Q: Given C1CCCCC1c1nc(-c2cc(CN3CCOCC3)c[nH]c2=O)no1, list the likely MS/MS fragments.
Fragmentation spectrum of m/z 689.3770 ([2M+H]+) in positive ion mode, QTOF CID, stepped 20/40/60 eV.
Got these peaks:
150.0671 <65>;
258.1248 <302>;
260.1403 <317>;
345.1935 <1000>
Collision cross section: 261.7
